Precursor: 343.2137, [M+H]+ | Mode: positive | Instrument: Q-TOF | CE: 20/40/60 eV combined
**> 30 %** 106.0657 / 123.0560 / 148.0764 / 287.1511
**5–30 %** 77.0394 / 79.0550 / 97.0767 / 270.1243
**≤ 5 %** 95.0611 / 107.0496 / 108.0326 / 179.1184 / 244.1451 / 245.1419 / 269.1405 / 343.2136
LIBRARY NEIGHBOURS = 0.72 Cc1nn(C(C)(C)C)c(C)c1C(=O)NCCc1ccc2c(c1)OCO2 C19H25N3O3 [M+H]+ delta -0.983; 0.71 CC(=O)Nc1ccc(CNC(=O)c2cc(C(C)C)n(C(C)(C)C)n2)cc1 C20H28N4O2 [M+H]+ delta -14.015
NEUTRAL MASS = 342.2056
FORMULA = C19H26N4O2
FRAGMENTS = 148.0764 C9H10NO+; 123.0560 C6H7N2O+; 106.0657 C7H8N+
SMILES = CCc1c(C(=O)NCc2cccc(NC(C)=O)c2)cnn1C(C)(C)C
